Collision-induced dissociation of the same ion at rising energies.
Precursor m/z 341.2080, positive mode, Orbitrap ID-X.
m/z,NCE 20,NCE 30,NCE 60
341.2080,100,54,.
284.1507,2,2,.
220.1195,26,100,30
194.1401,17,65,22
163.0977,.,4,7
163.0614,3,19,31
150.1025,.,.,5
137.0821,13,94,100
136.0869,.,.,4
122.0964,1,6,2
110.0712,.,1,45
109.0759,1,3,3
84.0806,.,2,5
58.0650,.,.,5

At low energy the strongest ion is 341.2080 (C18H25N6O+), but at high energy 137.0821 (C6H9N4+) outgrows it.
Adduct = [M+H]+
Fragments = 220.1195 C10H14N5O+; 194.1401 C9H16N5+; 163.0614 C7H7N4O+; 137.0821 C6H9N4+
Formula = C18H24N6O
Smiles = CCc1ccccc1NC(=O)Nc1cc(N2CCN(C)CC2)ncn1
